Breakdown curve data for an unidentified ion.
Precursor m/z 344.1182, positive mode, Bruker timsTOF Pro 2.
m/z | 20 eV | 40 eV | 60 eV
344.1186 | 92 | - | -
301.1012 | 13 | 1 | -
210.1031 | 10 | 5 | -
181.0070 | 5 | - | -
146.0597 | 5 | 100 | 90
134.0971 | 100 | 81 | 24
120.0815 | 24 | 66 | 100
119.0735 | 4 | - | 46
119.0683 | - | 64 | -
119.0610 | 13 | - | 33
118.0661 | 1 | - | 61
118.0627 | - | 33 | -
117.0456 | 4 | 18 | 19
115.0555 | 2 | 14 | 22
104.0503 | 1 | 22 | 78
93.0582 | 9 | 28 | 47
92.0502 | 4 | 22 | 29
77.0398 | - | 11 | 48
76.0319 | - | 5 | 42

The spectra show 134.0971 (C9H12N+) as the strongest signal at low energy, with 120.0815 (C8H10N+) taking its place at high energy.
Adduct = [M+H]+
Fragments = 134.0971 C9H12N+; 120.0815 C8H10N+; 119.0735 C8H9N+; 118.0661 C8H8N+; 115.0555 C9H7+; 93.0582 C6H7N+; 92.0502 C6H6N+; 77.0398 C6H5+
Formula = C16H17N5O2S
Smiles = CC(C)N(c1ccccc1)S(=O)(=O)c1cccc(-n2cnnn2)c1
Name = N-phenyl-N-(propan-2-yl)-3-(1H-1,2,3,4-tetrazol-1-yl)benzene-1-sulfonamide
